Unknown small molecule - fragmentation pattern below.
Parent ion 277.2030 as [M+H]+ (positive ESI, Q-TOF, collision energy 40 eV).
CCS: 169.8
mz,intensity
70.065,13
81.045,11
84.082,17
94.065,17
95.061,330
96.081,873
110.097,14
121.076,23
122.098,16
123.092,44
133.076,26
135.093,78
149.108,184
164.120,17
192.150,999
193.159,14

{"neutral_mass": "276.1950", "precursor_ion": "C15H25N4O+", "fragments": "192.150 C11H18N3+, 149.108 C9H13N2+, 135.093 C8H11N2+, 123.092 C7H11N2+, 96.081 C6H10N+, 95.061 C5H7N2+", "formula": "C15H24N4O", "rdbe": "6", "groups": "amide, tertiary amine, piperidine, pyrazole", "name": "N-cyclopropyl-2-[4-(1-methyl-1H-pyrazol-5-yl)piperidin-1-yl]propanamide", "smiles": "CC(C(=O)NC1CC1)N1CCC(c2ccnn2C)CC1"}
